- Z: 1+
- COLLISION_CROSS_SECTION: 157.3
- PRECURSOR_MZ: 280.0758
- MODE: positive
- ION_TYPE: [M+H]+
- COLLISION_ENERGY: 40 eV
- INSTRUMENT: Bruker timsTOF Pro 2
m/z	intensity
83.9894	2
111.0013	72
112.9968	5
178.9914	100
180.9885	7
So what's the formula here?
C12H13N3O3S
Write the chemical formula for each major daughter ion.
178.9914 C7H3N2O2S+
Propose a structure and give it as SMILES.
O=C(NCC1CCCO1)c1cnc2sccn2c1=O
